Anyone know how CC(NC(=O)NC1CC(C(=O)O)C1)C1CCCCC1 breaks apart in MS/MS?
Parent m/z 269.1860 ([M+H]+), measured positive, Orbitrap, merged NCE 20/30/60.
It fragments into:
- ABUNDANT [30-100%]: 98.0597 [C5H8NO+]; 116.0703 [C5H10NO2+]
- LESS ABUNDANT [5-30%]: 55.0540 [C4H7+]; 69.0695 [C5H9+]; 70.0648 [C4H8N+]; 159.0763 [C6H11N2O3+]; 269.1858 [C14H25N2O3+]
- LOW ABUNDANCE [0-5%]: 41.0384 [C3H5+]; 43.0177 [C2H3O+]; 55.0176 [C3H3O+]; 71.0488 [C4H7O+]; 111.1166 [C8H15+]
